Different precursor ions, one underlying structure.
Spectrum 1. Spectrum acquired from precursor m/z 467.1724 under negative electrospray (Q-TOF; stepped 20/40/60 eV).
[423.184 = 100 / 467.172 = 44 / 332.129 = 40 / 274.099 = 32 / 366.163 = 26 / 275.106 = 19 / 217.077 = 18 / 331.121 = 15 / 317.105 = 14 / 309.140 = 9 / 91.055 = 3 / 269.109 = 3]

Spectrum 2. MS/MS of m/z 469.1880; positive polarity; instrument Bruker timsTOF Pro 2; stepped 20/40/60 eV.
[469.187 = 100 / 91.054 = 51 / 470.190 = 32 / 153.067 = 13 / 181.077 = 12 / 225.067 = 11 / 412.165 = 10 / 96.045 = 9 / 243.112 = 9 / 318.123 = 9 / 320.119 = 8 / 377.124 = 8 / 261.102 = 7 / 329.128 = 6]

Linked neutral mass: 468.1797 from 467.1724 as [M-H]-; 468.1807 from 469.1880 as [M+H]+
{"formula": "C27H24N4O4", "fragments": "from the [M-H]- precursor, 423.184 C26H23N4O2-, 331.121 C19H15N4O2-, 317.105 C18H13N4O2-, 274.099 C17H12N3O-, 217.077 C15H9N2-", "smiles": "Cn1cc(C=C2CN(Cc3ccccc3)Cc3c2nc2ccccc2c3C(=O)O)c(=O)n(C)c1=O"}
